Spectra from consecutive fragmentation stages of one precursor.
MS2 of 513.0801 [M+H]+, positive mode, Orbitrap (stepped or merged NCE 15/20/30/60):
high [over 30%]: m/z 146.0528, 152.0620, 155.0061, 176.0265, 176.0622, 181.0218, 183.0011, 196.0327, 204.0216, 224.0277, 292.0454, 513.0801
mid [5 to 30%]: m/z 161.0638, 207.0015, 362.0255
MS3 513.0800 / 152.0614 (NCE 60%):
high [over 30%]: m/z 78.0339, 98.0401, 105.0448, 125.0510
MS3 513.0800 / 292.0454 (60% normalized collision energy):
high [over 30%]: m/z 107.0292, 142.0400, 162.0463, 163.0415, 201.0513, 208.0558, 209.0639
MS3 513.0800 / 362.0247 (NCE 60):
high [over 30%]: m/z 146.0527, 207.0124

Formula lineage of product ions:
C24H17Cl2F2N6O+, minus C17H10Cl2FN3O gives C7H7FN3+
Question: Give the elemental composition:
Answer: C24H16Cl2F2N6O
Question: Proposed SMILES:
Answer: O=C(Nc1cc2cn[nH]c2cc1F)C1=C(C)NC(c2ccnc(Cl)c2)=NC1c1ccc(Cl)cc1F
